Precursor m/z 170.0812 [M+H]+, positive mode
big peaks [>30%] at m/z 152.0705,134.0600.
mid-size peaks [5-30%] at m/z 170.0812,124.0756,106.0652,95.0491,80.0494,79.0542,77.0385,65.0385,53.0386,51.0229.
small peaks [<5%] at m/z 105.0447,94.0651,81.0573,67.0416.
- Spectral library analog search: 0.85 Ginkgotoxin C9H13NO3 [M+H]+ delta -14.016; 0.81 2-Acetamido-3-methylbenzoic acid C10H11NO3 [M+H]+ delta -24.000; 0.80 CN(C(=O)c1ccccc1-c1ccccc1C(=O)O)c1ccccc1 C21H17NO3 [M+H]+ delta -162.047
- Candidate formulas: C8H11NO3 (+0.2 ppm), C6H13F2NS (+1.5 ppm)
- Which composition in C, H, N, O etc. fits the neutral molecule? C8H11NO3
- Any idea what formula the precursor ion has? C8H12NO3+
- Which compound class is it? Pyridines and derivatives / Pyridoxines
- To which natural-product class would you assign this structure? Alkaloids; Nicotinic acid alkaloids
- Compound: pyridoxine
- Structure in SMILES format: c1(CO)cnc(C)c(O)c1CO
- MS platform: Orbitrap ID-X, MSn scans merged into one pseudo-MS2
- Collision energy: NCE 20/30/40/60 merged
